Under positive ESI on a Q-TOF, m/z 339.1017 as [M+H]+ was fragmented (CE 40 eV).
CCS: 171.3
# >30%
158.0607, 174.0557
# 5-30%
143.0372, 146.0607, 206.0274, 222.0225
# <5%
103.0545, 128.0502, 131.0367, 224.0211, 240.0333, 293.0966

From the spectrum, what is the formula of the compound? C15H18N2O5S. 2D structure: c1cc(OC)c2cccnc2c1S(=O)(=O)NC(C(=O)O)C(C)C.
